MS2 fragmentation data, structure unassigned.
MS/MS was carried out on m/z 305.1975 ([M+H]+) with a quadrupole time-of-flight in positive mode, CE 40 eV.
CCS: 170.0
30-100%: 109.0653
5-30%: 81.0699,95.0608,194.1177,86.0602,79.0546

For [M+H]+ the neutral molecule weighs 305.1975 - 1.0073 = 304.1902.
13 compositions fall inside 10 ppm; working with C16H24N4O2 (+1.0 ppm; RDBE 7).
Main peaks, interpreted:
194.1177 C11H16NO2+, loss of C5H9N3
109.0653 C7H9O+, loss of C9H16N4O
95.0608 C5H7N2+, loss of C11H18N2O2
86.0602 C4H8NO+, loss of C12H17N3O
81.0699 C6H9+, loss of C10H16N4O2
79.0546 C6H7+, loss of C10H18N4O2
Which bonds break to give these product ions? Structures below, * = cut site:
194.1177 *C(=O)C1CCCCC1N1CCCC1=O
109.0653 *C(=O)C1CCCCC1*
95.0608 *Cc1cn(C)cn1
86.0602 *N1CCCC1=O
The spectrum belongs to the C16H24N4O2 compound Cn1cnc(CNC(=O)C2CCCCC2N2CCCC2=O)c1.
